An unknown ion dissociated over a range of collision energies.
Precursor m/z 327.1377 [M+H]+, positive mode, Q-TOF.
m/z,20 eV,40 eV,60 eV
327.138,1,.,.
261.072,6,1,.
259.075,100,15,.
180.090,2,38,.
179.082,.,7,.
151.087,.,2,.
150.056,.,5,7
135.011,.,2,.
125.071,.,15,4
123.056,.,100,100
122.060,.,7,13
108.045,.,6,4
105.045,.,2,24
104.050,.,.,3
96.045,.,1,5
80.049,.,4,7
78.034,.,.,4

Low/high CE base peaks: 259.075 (C10H15N2O4S+) / 123.056 (C6H7N2O+).
Can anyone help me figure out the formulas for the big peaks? 259.075 C10H15N2O4S+; 180.090 C9H12N2O2+; 125.071 C6H9N2O+; 123.056 C6H7N2O+; 122.060 C7H8NO+; 105.045 C6H5N2+. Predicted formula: C15H22N2O4S. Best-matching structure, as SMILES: O=C(NCc1ccnc(OC2CCCC2)c1)C(C)S(C)(=O)=O.
